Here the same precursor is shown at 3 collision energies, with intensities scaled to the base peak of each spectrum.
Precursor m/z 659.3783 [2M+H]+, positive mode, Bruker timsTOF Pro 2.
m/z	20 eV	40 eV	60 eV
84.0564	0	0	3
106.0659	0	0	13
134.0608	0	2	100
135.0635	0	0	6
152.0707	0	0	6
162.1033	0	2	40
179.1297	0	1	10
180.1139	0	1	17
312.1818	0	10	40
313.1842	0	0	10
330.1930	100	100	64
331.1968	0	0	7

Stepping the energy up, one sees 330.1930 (C17H24N5O2+) lose its lead to 134.0608 (C8H8NO+).
- Peak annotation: 330.1930 C17H24N5O2+, 312.1818 C17H22N5O+, 180.1139 C9H14N3O+, 162.1033 C9H12N3+, 134.0608 C8H8NO+, 106.0659 C7H8N+
- Top-ranked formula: C17H23N5O2
- 2D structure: Cc1ccc(C(=O)NCC2CC(c3nncn3C)CC2O)c(C)n1
